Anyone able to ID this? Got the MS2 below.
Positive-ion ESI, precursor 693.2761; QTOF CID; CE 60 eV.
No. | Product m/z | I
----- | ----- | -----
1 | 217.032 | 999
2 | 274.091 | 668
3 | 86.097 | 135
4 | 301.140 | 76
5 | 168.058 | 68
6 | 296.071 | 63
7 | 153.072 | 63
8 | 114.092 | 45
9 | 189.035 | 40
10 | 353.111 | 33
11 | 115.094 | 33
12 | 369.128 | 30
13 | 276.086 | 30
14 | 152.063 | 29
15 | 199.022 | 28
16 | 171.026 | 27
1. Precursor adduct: [2M+H]+
2. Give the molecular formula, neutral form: C18H22N2O3S
3. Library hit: 2-{[1,1'-biphenyl]-2-sulfonamido}-N,N,2-trimethylpropanamide
4. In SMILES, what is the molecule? CN(C)C(=O)C(C)(C)NS(=O)(=O)c1ccccc1-c1ccccc1
